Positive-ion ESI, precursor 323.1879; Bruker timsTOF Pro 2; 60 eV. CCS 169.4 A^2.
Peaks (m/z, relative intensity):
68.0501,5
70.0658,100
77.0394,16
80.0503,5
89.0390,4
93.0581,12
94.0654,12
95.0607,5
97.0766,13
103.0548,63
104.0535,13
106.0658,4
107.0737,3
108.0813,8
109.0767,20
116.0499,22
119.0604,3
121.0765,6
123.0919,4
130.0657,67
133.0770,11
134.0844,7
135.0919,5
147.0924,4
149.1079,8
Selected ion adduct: [M+H]+. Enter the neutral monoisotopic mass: 322.1794. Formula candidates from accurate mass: C16H23FN4O2 (+0.4 ppm), C19H22N4O (+3.9 ppm), C16H32ClO2P (-6.9 ppm); 23 CHNOPSFCl formulas within 10 ppm. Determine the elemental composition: C19H22N4O. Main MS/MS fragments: 130.0657 C9H8N+, 103.0548 C8H7+, 70.0658 C4H8N+. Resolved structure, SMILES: Cc1n[nH]c(C)c1C1CCCN1C(=O)CCc1ccc(C#N)cc1.
